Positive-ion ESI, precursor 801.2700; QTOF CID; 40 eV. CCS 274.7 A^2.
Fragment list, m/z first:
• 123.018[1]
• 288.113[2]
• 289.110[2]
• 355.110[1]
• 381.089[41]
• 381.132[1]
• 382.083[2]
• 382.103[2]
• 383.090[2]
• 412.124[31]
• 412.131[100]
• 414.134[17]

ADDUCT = [2M+Na]+
NEUTRAL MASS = 389.1409
FORMULA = C19H23N3O4S
GROUPS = amide, imide, methoxy, tertiary amine, urea, benzene ring, thiophene
SMILES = CNC(=O)NC(=O)CN1CCc2cc(OC)c(OC)cc2C1c1cccs1
NAME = 1-{2-[6,7-dimethoxy-1-(thiophen-2-yl)-1,2,3,4-tetrahydroisoquinolin-2-yl]acetyl}-3-methylurea
